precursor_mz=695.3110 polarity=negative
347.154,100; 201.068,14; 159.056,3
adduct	[2M-H]-
formula	C20H20N4O2
fragments	201.068 C11H9N2O2-, 159.056 C9H7N2O-
rdbe	13
name	3-(5-cyano-2,4-dimethyl-6-oxo-1,6-dihydropyridin-3-yl)-N-(1-methyl-1H-indol-6-yl)propanamide
smiles	C(Cc1c(C)[nH]c(=O)c(C#N)c1C)C(=O)Nc1ccc2ccn(C)c2c1
instrument	Bruker timsTOF Pro 2
collision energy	stepped 20/40/60 eV
ccs	246.7
